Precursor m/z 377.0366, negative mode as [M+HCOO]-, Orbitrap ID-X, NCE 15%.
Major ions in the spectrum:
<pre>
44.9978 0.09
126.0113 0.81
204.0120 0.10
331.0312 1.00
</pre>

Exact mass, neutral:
332.0386
Precursor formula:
C17H14ClN2O4S-
From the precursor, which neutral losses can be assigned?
CH2O2 (formic acid from the adduct) to 331.0312
Which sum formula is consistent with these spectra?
C16H13ClN2O2S
What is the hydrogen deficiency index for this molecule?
11
Inferred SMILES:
O=C(NCc1cc(-c2ccco2)cs1)Nc1ccccc1Cl
